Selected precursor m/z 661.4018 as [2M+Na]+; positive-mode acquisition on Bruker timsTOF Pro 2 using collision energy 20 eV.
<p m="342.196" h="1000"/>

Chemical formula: C18H26FN3O
Best-matching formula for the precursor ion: C36H52F2N6NaO2+
